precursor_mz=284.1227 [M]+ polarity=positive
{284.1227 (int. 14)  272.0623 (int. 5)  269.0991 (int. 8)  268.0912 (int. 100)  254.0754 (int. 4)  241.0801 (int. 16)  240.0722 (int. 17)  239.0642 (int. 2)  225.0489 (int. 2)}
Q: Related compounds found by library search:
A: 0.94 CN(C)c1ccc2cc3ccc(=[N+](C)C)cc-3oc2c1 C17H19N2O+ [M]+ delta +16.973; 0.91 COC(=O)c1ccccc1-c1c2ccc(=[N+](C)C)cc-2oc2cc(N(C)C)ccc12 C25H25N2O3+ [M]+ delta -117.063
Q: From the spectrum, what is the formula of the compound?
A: C16H18N3S+
Q: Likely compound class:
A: Organoheterocyclic compounds > Benzothiazines
Q: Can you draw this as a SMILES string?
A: CN(C)c1ccc2nc3ccc(=[N+](C)C)cc-3sc2c1
Q: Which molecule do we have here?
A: 3-N,3-N,7-N,7-N-tetramethylphenothiazin-5-ium-3,7-diamine
Q: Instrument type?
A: Orbitrap ID-X
Q: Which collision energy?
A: NCE 60
